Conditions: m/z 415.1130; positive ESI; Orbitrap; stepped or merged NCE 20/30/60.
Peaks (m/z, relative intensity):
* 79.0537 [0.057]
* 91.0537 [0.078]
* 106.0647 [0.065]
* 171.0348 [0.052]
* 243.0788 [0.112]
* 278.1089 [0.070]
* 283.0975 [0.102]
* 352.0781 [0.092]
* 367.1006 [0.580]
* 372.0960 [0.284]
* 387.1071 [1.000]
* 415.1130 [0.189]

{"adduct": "[M+H]+", "candidate_formulas": "C22H15FN6S (-1.4 ppm), C15H15N10O3P (-2.2 ppm), C13H23FN4O6S2 (+3.4 ppm), C9H20ClF4N8O2P (-3.4 ppm); 117 CHNOPSFCl formulas within 5 ppm", "formula": "C22H15FN6S", "fragments": "243.0788 C11H8FN6+; 171.0348 C10H4FN2+; 91.0537 C7H7+; 79.0537 C6H7+", "groups": "benzene ring, thiophene, pyrimidine, aryl fluoride", "smiles": "Cc1ccc(-n2nnnc2-c2cnc(-c3cccs3)nc2-c2ccccc2F)cc1"}
